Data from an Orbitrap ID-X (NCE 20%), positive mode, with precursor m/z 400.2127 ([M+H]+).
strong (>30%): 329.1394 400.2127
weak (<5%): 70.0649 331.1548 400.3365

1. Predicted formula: C24H25N5O
2. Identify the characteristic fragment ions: 70.0649 = pyrrolinium (proline/pyrrolidine immonium)
3. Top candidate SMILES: Cc1ccc(-n2ncc3c(=O)n(-c4ccc(CN5CCCC5)cc4)c(C)nc32)cc1
